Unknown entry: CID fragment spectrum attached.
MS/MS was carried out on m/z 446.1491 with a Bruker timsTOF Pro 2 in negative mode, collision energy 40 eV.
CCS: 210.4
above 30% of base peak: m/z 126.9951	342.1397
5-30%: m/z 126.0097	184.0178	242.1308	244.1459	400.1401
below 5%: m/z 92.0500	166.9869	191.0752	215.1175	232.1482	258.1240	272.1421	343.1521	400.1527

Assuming [M+HCOO]-, what neutral mass results? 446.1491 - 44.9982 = 401.1509 Da.
Formula: C21H24ClN3O3, +0.7 ppm, RDBE 11 (one of 120 candidates at 10 ppm).
Working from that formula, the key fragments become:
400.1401 C21H23ClN3O3-, loss of formic acid from the adduct (CH2O2)
342.1397 C19H21ClN3O-, loss of C3H4O4
244.1459 C14H18N3O-, loss of C8H7ClO4
242.1308 C14H16N3O-, loss of C8H9ClO4
126.9951 C6H4ClO-, loss of C16H21N3O4
Structural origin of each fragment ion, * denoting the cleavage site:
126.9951 *Oc1ccc(Cl)cc1
With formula C21H24ClN3O3, the structure that explains the spectrum is O=C(CN1CCC(NC(=O)COc2ccc(Cl)cc2)CC1)Nc1ccccc1.
